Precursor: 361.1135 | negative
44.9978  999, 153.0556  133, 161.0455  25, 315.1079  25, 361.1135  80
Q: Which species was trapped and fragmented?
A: [M+HCOO]-
Q: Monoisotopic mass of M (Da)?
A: 316.1158
Q: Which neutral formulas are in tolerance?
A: C14H20O8 (-1.6 ppm), C11H26ClN2O2PS (+3.7 ppm), C15H24O3S2 (-4.4 ppm); 25 CHNOPSFCl formulas within 5 ppm
Q: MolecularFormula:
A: C14H20O8
Q: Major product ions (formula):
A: 153.0556 C8H9O3-, 44.9978 CHO2-
Q: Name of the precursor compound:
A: vanilloloside
Q: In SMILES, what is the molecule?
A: C1(O)C(CO)OC(Oc2ccc(CO)cc2OC)C(O)C1O
Q: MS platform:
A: Orbitrap ID-X
Q: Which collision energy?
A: NCE 15%
